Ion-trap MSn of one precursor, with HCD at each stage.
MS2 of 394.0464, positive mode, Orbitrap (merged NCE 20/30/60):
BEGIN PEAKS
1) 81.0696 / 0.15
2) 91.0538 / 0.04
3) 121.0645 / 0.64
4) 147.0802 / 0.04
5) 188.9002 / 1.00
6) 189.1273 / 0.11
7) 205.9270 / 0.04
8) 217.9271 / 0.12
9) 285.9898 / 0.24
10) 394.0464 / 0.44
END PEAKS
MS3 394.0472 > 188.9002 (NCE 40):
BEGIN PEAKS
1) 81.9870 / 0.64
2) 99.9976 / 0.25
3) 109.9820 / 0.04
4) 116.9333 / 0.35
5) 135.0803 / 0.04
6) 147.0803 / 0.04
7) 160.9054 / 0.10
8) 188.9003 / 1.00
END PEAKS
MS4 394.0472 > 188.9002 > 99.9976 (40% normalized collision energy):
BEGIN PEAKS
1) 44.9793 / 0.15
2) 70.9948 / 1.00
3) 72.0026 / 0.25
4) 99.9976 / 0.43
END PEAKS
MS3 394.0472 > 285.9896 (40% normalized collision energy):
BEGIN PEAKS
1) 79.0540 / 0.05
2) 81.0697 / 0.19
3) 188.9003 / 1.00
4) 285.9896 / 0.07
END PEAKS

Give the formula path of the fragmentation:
C18H21BrNO2S+ -(C13H19NO)-> C5H2BrOS+
C18H21BrNO2S+ -(C7H8O)-> C11H13BrNOS+
Identify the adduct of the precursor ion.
[M+H]+
MolecularFormula:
C18H20BrNO2S
Top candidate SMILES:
COc1ccc(C2CCCCN(C(=O)c3cc(Br)cs3)C2)cc1
